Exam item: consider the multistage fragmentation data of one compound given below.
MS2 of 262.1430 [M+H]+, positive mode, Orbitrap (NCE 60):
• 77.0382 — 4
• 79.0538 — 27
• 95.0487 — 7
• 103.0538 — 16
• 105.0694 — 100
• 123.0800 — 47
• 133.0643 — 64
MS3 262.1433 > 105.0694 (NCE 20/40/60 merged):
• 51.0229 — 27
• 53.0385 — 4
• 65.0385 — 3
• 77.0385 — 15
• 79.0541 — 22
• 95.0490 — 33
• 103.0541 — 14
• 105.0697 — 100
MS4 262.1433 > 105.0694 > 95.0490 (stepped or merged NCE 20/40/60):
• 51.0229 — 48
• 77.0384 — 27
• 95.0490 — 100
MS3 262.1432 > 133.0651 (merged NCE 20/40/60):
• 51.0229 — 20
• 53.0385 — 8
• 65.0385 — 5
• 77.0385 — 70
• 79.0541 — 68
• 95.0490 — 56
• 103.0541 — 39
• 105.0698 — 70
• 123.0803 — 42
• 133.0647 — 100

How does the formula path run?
C15H20NO3+ -(C7H11NO3)-> C8H9+
C15H20NO3+ -(C6H11NO2)-> C9H9O+
1. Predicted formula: C15H19NO3
2. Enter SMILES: Cc1cc(C)cc(C(=O)N2CCCC(C(=O)O)C2)c1
